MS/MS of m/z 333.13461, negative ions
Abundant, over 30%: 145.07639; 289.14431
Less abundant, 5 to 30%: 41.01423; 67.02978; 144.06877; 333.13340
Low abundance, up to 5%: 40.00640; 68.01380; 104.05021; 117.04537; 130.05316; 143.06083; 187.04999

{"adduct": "[M-H]-", "candidate_formulas": "C19H18N4O2 (-3.3 ppm), C10H20FN8O2P (-3.6 ppm), C10H25F2N4O2PS (+4.5 ppm); 30 CHNOPSFCl formulas within 5 ppm", "formula": "C19H18N4O2", "precursor_ion": "C19H17N4O2-", "smiles": "c1(Nc2cc(C)cc(C)c2)nccc(Nc2ccc(C(=O)O)cc2)n1", "instrument": "Orbitrap ID-X, MSn scans merged into one pseudo-MS2", "collision_energy": "merged NCE 20/30/40/60"}
